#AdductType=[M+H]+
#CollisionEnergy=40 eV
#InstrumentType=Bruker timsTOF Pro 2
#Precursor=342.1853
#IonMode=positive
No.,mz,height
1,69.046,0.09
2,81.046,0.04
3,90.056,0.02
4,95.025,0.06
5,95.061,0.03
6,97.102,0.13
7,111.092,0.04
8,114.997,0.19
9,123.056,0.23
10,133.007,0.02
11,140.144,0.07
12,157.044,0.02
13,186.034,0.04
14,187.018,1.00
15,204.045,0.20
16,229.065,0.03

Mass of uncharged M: 341.1773
What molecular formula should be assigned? C16H27N3O3S
Write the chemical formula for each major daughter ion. 114.997 C3H3N2OS+; 97.102 C7H13+; 69.046 C3H5N2+
Give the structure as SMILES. CC1CCCCC1NC(=O)C(C)S(=O)(=O)c1nccn1C(C)C
